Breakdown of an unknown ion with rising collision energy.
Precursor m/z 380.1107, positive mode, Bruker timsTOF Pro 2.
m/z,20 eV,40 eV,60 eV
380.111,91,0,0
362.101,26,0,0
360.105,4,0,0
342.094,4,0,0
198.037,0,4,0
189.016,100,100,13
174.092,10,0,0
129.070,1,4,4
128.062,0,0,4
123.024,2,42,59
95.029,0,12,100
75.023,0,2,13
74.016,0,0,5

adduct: [M+H]+
fragments: 362.101 C19H15F3NO3+, 189.016 C8H4F3O2+, 123.024 C7H4FO+, 75.023 C6H3+
formula: C19H16F3NO4
smiles: O=C(O)C1CN(C(=O)c2ccccc2OC(F)(F)F)CC1c1ccccc1
